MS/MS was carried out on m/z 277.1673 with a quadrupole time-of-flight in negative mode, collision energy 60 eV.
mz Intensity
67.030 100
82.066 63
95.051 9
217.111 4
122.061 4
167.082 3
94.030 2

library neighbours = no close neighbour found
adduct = [M-H]-
formula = C14H22N4O2
fragments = 95.051 C6H7O-; 82.066 C5H8N-; 67.030 C3H3N2-
smiles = CC(C)n1nccc1C(=O)NC1CCCCC1C(N)=O
name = N-(2-carbamoylcyclohexyl)-1-(propan-2-yl)-1H-pyrazole-5-carboxamide
